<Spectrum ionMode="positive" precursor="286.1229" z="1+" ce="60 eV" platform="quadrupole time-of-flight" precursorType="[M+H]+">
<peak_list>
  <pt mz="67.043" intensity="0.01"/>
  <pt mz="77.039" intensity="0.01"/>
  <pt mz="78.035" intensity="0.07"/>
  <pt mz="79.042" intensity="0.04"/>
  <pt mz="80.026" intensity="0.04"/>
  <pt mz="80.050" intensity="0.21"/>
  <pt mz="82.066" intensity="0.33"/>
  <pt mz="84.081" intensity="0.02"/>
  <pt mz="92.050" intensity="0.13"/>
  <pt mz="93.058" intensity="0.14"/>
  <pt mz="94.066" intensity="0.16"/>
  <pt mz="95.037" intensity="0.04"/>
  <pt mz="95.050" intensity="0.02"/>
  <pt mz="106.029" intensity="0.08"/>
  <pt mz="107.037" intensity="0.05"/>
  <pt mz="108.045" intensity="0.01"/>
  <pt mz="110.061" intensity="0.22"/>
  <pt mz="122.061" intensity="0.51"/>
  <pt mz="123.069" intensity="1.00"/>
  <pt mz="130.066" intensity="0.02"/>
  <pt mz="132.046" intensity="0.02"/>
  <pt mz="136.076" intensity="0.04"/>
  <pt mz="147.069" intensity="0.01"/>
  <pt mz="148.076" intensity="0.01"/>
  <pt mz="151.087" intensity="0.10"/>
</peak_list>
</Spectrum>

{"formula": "C12H19N3O3S", "precursor_ion": "C12H20N3O3S+", "fragments": "123.069 C7H9NO+; 122.061 C7H8NO+; 82.066 C5H8N+", "smiles": "CNS(=O)(=O)C1CCN(Cc2cc(OC)ccn2)C1"}
